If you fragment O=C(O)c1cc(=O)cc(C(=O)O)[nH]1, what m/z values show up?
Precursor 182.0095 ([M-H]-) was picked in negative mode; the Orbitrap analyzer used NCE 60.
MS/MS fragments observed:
s, 30-100%: 41.003 68.014 94.029 | m, 5-30%: 40.019 41.998 52.019 65.998 66.034
